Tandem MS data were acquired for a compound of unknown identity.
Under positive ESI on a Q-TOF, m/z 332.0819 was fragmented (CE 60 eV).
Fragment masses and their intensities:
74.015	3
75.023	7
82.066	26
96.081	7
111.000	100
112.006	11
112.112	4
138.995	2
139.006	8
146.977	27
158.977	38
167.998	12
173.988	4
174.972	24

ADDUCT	[M+H]+
FORMULA	C15H19Cl2NO3
NAME	2-(2,3-dichlorophenyl)-2-(4-ethyl-4-hydroxypiperidin-1-yl)acetic acid
SMILES	CCC1(O)CCN(C(C(=O)O)c2cccc(Cl)c2Cl)CC1
